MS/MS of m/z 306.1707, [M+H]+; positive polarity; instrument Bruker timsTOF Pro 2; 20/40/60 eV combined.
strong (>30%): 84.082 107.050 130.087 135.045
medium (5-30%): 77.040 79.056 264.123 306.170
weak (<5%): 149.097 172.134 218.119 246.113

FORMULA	C17H23NO4
SMILES	CC(C)Oc1ccccc1CC(=O)N1CCCCC1C(=O)O
